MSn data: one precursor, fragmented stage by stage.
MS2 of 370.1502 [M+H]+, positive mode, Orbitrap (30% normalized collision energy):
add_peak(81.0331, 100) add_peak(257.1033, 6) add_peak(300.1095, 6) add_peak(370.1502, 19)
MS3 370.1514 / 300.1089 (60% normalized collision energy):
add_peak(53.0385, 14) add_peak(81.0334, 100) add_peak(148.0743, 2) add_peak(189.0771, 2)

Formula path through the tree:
C18H20N5O4+, minus C4H6O gives C14H14N5O3+
{"formula": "C18H19N5O4", "smiles": "CC(=O)C(C)n1c(=O)c2c(nc3n(Cc4ccco4)c(C)cn23)n(C)c1=O"}
